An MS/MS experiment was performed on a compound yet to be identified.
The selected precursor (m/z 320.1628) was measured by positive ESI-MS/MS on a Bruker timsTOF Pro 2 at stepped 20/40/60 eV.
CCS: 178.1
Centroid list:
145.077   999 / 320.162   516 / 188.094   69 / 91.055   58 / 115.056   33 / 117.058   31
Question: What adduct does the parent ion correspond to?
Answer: [M+H]+
Question: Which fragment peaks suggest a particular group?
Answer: 91.055 = benzyl/tropylium
Question: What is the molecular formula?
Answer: C17H17N7
Question: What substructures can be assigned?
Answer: aniline nitrogen, benzene ring, imidazole, pyrazole, pyrimidine
Question: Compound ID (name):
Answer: 9-cyclopropyl-N-[(1-methyl-1H-indazol-6-yl)methyl]-9H-purin-6-amine
Question: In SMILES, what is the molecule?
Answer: Cn1ncc2ccc(CNc3ncnc4c3ncn4C3CC3)cc21
